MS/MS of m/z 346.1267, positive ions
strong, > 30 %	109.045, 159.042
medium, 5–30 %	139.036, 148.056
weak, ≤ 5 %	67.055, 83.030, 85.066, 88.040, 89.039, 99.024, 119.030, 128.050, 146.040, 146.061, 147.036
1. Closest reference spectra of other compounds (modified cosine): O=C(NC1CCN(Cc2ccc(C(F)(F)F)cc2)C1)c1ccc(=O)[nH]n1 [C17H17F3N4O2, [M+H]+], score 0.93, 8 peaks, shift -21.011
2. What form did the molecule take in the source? [M+H]+
3. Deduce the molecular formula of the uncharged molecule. C16H18F3NO4
4. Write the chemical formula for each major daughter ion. 159.042 C8H6F3+; 119.030 C8H4F+; 109.045 C7H6F+
5. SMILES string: C(=O)(O)CN(C(=O)Cc1ccccc1C(F)(F)F)C1CCOCC1
6. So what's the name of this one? 2-[N-(oxan-4-yl)-2-[2-(trifluoromethyl)phenyl]acetamido]acetic acid
7. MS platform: Bruker timsTOF Pro 2
8. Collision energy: 60 eV
9. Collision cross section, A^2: 171.2
